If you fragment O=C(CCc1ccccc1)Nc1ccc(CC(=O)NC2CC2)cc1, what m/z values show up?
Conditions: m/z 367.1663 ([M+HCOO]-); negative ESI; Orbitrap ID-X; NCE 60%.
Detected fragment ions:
Dominant, above 30% of base peak: [44.9976 / 189.1023 [C11H13N2O-] / 58.0292 [C2H4NO-] / 41.9980 [CNO-]]
Intermediate, 5-30%: [237.1149 / 238.1226 [C16H16NO-] / 132.0446 [C8H6NO-] / 321.1597 [C20H21N2O2-] / 106.0656 [C7H8N-] / 122.0604 [C7H8NO-]]
Minor, below 5%: [131.0495 [C9H7O-] / 133.0525 [C8H7NO-] / 250.1227 [C17H16NO-]]
